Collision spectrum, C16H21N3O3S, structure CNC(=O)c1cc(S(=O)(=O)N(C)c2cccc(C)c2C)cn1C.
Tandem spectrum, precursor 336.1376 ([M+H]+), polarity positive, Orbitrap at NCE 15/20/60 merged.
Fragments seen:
WEAK (0-5%): 118.0774, 150.0915. MEDIUM (5-30%): 134.0964. STRONG (30-100%): 120.0805, 135.1043.
